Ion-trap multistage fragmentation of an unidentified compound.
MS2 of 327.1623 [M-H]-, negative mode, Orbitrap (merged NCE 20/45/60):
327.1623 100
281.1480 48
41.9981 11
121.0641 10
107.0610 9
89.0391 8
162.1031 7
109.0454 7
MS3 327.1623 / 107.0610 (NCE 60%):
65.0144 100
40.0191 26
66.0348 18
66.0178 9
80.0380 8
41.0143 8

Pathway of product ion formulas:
C18H20FN4O-, minus C12H13FN2O gives C6H7N2-
{"formula": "C18H21FN4O", "smiles": "Cc1cccc(C(=O)N2CCCC(c3n[nH]c(C4CC4)n3)C2)c1F", "name": "3-(5-cyclopropyl-1H-1,2,4-triazol-3-yl)-1-(2-fluoro-3-methylbenzoyl)piperidine"}
